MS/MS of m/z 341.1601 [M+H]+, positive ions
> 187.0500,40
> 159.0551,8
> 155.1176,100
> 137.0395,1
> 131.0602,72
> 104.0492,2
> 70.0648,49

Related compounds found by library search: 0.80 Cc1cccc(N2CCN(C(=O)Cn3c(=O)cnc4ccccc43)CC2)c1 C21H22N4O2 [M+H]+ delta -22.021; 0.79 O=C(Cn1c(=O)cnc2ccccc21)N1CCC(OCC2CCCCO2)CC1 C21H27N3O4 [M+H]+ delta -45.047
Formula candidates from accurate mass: C14H24F3N2O2P (+0.2 ppm), C18H20N4O3 (-2.1 ppm), C17H28Cl2F2 (-2.3 ppm), C11H17FN10O2 (+2.4 ppm); 28 CHNOPSFCl formulas within 5 ppm
Chemical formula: C18H20N4O3
For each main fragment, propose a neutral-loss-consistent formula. 187.0500 C10H7N2O2+; 159.0551 C9H7N2O+; 155.1176 C8H15N2O+; 131.0602 C8H7N2+; 70.0648 C4H8N+
Class-specific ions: 70.0648 = pyrrolinium (proline/pyrrolidine immonium)
Annotation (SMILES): O=C(NC1CC1)C1CCCN1C(=O)Cn1c(=O)cnc2ccccc21
Which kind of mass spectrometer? Orbitrap ID-X
Collision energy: NCE 15/20/60 merged
